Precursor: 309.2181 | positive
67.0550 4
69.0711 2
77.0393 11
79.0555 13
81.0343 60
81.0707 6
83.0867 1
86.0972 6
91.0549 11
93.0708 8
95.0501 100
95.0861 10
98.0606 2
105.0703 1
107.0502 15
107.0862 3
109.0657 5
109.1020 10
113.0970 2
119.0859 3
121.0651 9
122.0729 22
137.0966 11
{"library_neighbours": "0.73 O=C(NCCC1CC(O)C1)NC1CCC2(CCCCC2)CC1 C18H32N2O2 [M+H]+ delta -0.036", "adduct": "[M+H]+", "candidate_formulas": "C17H28N2O3 (+2.7 ppm), C12H29ClN6O (+5.5 ppm), C11H29N6O2P (+6.0 ppm), C14H32N2O3S (-8.2 ppm); 14 CHNOPSFCl formulas within 10 ppm", "formula": "C17H28N2O3", "fragments": "137.0966 C9H13O+; 122.0729 C8H10O+; 107.0502 C7H7O+; 95.0501 C6H7O+; 91.0549 C7H7+; 81.0343 C5H5O+; 79.0555 C6H7+; 77.0393 C6H5+", "groups": "urea, furan", "smiles": "CC(NC(=O)NC(c1ccco1)C(C)(C)C)C1CCOCC1", "instrument": "Bruker timsTOF Pro 2", "collision_energy": "60 eV", "ccs": "171.5"}
